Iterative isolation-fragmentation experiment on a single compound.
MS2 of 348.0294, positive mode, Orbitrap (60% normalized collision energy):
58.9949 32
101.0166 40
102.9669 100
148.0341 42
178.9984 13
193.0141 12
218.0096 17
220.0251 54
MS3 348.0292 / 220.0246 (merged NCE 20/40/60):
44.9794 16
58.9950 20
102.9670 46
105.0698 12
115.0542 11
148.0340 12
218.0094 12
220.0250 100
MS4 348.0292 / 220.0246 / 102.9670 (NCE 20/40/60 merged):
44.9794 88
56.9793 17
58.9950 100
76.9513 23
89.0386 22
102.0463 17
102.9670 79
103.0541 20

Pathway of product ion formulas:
C15H14N3OS3+, minus C4H4N2OS gives C11H10NS2+
1. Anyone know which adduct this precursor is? [M+H]+
2. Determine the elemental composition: C15H13N3OS3
3. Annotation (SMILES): Cc1ccc(-c2csc(SCC(=O)Nc3nccs3)n2)cc1
